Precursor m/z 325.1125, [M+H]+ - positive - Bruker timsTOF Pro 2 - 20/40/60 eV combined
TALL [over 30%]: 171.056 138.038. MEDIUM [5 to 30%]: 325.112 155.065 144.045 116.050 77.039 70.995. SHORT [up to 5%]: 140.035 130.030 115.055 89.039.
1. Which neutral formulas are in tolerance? C11H15F3N4O4 (+2.1 ppm), C17H16N4OS (+2.3 ppm), C8H19F3N4O4S (-8.3 ppm), C8H15F2N8O2P (+8.8 ppm), C10H17FN4O7 (-9.0 ppm); 63 CHNOPSFCl formulas within 10 ppm
2. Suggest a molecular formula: C17H16N4OS
3. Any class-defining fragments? 77.039 = phenyl
4. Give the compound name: N-[(2-cyclopropyl-1,3-thiazol-4-yl)methyl]-3-phenyl-1H-pyrazole-4-carboxamide
5. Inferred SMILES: O=C(NCc1csc(C2CC2)n1)c1c[nH]nc1-c1ccccc1
